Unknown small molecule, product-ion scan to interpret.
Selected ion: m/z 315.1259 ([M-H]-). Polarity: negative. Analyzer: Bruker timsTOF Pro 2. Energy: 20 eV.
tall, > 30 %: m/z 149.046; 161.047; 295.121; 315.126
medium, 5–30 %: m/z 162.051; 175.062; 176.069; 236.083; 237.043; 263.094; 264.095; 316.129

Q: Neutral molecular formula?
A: C16H17FN4O2
Q: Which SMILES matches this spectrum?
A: COC(c1ccccc1F)C(C)Nc1ncnc2onc(C)c12
